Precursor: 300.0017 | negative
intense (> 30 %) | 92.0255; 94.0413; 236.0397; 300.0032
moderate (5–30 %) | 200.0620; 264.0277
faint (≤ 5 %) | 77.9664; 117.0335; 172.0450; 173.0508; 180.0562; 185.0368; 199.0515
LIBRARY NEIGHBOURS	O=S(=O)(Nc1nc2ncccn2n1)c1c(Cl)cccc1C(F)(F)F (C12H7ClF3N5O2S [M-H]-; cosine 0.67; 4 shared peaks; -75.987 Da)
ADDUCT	[M-H]-
NEUTRAL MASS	301.0088
CANDIDATE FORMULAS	C11H9ClFN3O2S (+0.6 ppm), C10H9FN3O3PS (+1.2 ppm), C9H5F6N3S (-6.2 ppm), C8H8Cl2F3N5 (-6.3 ppm), C10H6F2N3O4P (+8.6 ppm); 56 CHNOPSFCl formulas within 10 ppm
FORMULA	C11H9ClFN3O2S
FRAGMENTS	264.0277 C11H7FN3O2S-; 94.0413 C4H4N3-; 92.0255 C4H2N3-
GROUPS	sulfonamide; benzene ring; pyrimidine; aryl fluoride; aryl chloride
SMILES	Cc1cc(S(=O)(=O)Nc2ncccn2)c(Cl)cc1F
NAME	2-chloro-4-fluoro-5-methyl-N-(pyrimidin-2-yl)benzene-1-sulfonamide
INSTRUMENT	Bruker timsTOF Pro 2
COLLISION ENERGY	stepped 20/40/60 eV
CCS	159.1
